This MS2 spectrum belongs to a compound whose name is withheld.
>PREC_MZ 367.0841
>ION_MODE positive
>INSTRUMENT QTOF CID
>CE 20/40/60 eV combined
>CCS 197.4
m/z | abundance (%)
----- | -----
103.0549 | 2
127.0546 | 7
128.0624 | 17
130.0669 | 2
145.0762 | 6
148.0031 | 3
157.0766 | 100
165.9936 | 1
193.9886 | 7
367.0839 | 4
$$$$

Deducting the [M+H]+ adduct from the precursor gives 367.0841 - 1.0073 = 366.0768 Da.
148 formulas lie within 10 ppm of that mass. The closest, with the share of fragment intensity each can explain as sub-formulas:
C19H15N2O4P -0.3 ppm, 100%
C20H15ClN2O3 -0.8 ppm, 100%
C18H11FN4O4 +1.1 ppm, 100%
C16H13F3N4OS +1.7 ppm, 100%
The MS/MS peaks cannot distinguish C16H13F3N4OS from C19H15N2O4P. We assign C16H13F3N4OS (+1.7 ppm error, RDBE 11).
Annotated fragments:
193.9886 C6H3F3NOS+, loss of C10H11N3
145.0762 C9H9N2+, loss of C7H5F3N2OS
Result: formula C16H13F3N4OS, SMILES Cc1nc(C(F)(F)F)sc1C(=O)NCc1ccc(-c2ccn[nH]2)cc1
